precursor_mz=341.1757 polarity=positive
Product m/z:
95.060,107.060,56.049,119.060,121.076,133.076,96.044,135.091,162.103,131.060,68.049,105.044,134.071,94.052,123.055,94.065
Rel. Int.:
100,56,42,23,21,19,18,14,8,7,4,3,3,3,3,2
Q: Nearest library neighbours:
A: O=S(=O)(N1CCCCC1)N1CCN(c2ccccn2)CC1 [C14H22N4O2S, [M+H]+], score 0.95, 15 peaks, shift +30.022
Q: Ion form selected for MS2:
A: [M+H]+
Q: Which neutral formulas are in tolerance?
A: C16H27F3O2S (+0.1 ppm), C14H24N6O2S (+0.8 ppm), C22H20N4 (-1.1 ppm), C21H24O4 (+2.8 ppm); 23 CHNOPSFCl formulas within 5 ppm
Q: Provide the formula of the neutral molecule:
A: C22H20N4
Q: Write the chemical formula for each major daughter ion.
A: 107.060 C6H7N2+; 95.060 C5H7N2+; 56.049 C3H6N+
Q: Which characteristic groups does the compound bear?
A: benzene ring, pyridine, piperazine
Q: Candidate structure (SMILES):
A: c1ccc(N2CCN(N=C3c4ccccc4-c4ccccc43)CC2)nc1
Q: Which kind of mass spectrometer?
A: Orbitrap ID-X
Q: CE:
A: NCE 60%
